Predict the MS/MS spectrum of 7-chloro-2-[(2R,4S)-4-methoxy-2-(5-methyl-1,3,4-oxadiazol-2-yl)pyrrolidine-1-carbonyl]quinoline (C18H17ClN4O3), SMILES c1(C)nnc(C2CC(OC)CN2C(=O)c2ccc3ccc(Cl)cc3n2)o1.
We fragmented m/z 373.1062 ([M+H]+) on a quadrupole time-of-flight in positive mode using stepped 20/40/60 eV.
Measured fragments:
127.0422   3 "C9H5N+"
162.0114   100 "C9H5ClN+"
180.0218   4
190.0061   9 "C10H5ClNO+"
289.0747   31 "C15H14ClN2O2+"
373.1068   20 "C18H18ClN4O3+"
